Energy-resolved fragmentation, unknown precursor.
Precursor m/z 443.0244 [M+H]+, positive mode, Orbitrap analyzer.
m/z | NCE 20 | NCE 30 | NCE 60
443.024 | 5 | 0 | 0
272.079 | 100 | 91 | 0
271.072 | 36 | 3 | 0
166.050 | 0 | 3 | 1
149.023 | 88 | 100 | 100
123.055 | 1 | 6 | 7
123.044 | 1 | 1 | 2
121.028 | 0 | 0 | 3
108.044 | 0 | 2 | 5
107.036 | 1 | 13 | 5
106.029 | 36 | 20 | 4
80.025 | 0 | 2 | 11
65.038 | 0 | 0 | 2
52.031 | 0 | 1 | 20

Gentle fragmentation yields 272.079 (C14H12N2O4+) as the main ion, while stronger fragmentation makes 149.023 (C8H5O3+) the main ion.
Q: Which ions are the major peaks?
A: 272.079 C14H12N2O4+, 271.072 C14H11N2O4+, 149.023 C8H5O3+, 107.036 C6H5NO+, 106.029 C6H4NO+, 80.025 C5H4O+, 52.031 C4H4+
Q: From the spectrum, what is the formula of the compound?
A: C20H15BrN2O5
Q: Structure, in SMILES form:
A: O=C(NN=Cc1ccc(COc2ccc(Br)cc2)o1)c1ccc2c(c1)OCO2
